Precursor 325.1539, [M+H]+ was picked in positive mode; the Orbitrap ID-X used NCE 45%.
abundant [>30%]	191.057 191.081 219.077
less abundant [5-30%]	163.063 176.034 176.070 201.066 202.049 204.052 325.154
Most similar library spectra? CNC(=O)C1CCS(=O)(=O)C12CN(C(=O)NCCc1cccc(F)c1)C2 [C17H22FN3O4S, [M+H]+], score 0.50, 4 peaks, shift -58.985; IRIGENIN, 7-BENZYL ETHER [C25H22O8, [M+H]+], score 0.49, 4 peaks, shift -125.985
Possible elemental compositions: C14H21ClN6O (+0.3 ppm), C16H24ClF3O (-0.5 ppm), C19H20N2O3 (-2.4 ppm); 22 CHNOPSFCl formulas within 5 ppm
So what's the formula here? C19H20N2O3
What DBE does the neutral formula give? 11
Suggested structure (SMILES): c1ccccc1CC1N=C(C)c2c(ccc(OC)c2OC)NC1=O
